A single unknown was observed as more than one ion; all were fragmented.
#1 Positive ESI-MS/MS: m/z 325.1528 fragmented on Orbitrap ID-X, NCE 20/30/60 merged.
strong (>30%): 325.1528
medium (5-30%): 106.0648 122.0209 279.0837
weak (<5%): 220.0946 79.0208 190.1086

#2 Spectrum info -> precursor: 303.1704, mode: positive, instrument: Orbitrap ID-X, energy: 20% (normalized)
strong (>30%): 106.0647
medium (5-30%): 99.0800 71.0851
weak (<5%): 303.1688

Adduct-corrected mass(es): 302.1636 from 325.1528 as [M+Na]+, 302.1631 from 303.1704 as [M+H]+.
FORMULA: C17H22N2O3
FRAGMENTS: from the [M+Na]+ precursor, 220.0946 C10H15NNaO3+; 122.0209 C4H5NNaO2+; 106.0648 C7H8N+
SMILES: CCCCCC(=O)N(CN1C(=O)CCC1=O)c1ccccc1
